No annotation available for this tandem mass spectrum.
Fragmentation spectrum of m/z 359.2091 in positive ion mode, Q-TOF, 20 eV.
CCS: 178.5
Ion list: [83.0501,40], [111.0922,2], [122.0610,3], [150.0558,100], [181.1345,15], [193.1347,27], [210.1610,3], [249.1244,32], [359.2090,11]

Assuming [M+H]+, subtracting the adduct gives 359.2091 - 1.0073 = 358.2018 Da for the neutral.
Mass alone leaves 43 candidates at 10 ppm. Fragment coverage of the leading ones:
C19H26N4O3 +3.7 ppm, 82%
C14H27ClN8O +6.1 ppm, 82%
C13H27N8O2P +6.6 ppm, 82%
Coverage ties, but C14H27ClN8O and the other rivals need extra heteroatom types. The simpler C19H26N4O3 is right (+3.7 ppm; RDBE 9).
Taking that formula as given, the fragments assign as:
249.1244 C13H17N2O3+, loss of C6H10N2
193.1347 C11H17N2O+, loss of C8H10N2O2
181.1345 C10H17N2O+, loss of C9H10N2O2
150.0558 C8H8NO2+, loss of C11H19N3O
83.0501 C5H7O+, loss of C14H20N4O2
Substructure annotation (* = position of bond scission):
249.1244 *C1OCCC1CNC(=O)Cn1ccc(C)cc1=O
193.1347 *CC1CCOC1c1c(C)nn(C)c1C
181.1345 *C1CCOC1c1c(C)nn(C)c1C
150.0558 *C(=O)Cn1ccc(C)cc1=O
This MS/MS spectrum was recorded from Cc1ccn(CC(=O)NCC2CCOC2c2c(C)nn(C)c2C)c(=O)c1, which has the formula C19H26N4O3.
